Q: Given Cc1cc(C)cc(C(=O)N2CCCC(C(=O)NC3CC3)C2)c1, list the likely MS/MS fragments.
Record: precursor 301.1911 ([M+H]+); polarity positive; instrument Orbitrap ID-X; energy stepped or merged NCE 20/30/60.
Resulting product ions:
mz,intensity,formula
301.1912,38,C18H25N2O2+
244.1331,49,C15H18NO2+
216.1383,5,C14H18NO+
151.1228,17,C9H15N2+
133.0645,100,C9H9O+
123.0801,18,C8H11O+
105.0695,29,C8H9+
103.0539,2,C8H7+
79.0539,5,C6H7+
